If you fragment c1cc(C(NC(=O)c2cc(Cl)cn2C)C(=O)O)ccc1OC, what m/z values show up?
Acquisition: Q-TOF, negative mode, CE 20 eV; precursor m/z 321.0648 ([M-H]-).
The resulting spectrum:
strong (>30%): 277.075 [C14H14ClN2O2-]
medium (5-30%): 114.008 114.012 [C5H5ClN-]
